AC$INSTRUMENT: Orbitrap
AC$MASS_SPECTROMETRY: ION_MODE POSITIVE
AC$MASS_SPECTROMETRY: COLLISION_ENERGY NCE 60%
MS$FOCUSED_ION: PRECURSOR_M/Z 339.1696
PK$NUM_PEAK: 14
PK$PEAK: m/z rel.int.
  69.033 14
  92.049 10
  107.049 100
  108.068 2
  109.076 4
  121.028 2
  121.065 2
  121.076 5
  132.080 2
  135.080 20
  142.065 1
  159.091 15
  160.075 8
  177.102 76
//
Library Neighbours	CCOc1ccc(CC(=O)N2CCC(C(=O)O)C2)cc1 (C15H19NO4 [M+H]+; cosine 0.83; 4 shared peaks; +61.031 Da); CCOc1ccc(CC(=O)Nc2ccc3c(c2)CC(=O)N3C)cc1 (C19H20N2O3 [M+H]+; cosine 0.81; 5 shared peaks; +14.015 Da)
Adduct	[M+H]+
Formula	C20H22N2O3
Fragments	177.102 C10H13N2O+; 160.075 C10H10NO+; 159.091 C10H11N2+; 135.080 C9H11O+; 121.076 C7H9N2+; 107.049 C7H7O+; 92.049 C6H6N+; 69.033 C4H5O+
Smiles	O=C(Cc1ccc(OCC)cc1)Nc1cccc(N2CCCC2=O)c1
Name	2-(4-ethoxyphenyl)-N-[3-(2-oxopyrrolidin-1-yl)phenyl]acetamide
